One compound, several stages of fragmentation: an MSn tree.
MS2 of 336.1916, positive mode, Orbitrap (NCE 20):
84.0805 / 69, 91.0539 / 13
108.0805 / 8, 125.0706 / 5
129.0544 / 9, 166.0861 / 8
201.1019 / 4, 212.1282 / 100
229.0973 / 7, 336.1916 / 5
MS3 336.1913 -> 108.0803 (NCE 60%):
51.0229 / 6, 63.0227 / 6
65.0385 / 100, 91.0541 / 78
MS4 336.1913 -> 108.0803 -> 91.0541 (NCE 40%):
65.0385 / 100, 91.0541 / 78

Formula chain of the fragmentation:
C17H26N3O4+ -(C10H16N2O4)-> C7H10N+ -(H3N)-> C7H7+
Ionization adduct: [M+H]+
What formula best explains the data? C17H25N3O4
Any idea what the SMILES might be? CCOC(=O)CCC(=O)N1CCCC(Oc2nc(C)cc(C)n2)C1
